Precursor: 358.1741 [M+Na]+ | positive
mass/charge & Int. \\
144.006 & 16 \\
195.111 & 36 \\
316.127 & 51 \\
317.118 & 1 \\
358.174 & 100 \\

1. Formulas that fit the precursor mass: C17H31ClFNS (-0.3 ppm), C17H25N3O4 (+1.1 ppm), C15H30NO5P (-3.8 ppm), C18H26FN3S (+5.2 ppm); 27 CHNOPSFCl formulas within 10 ppm
2. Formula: C17H25N3O4
3. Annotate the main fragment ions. 316.127 C14H19N3NaO4+, 195.111 C8H16N2NaO2+, 144.006 C6H3NNaO2+
4. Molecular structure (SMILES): CNC(=O)C1(COC)CCCN1C(=O)c1cccnc1OC(C)C
5. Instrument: Bruker timsTOF Pro 2
6. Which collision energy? 20/40/60 eV combined
7. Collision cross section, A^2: 180.4
